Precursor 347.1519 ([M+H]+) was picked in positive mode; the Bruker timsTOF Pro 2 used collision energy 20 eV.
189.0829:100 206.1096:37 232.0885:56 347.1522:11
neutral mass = 346.1441
candidate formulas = C19H23ClN2O2 (-0.5 ppm), C17H19FN4O3 (+1.5 ppm), C15H21F3N4S (+2.1 ppm), C14H29ClFO4P (-8.6 ppm); 72 CHNOPSFCl formulas within 10 ppm
formula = C17H19FN4O3
fragments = 232.0885 C12H11FN3O+, 206.1096 C11H13FN3+, 189.0829 C11H10FN2+
smiles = Cn1ccnc1C(NC(=O)NC1CC(C(=O)O)C1)c1ccccc1F
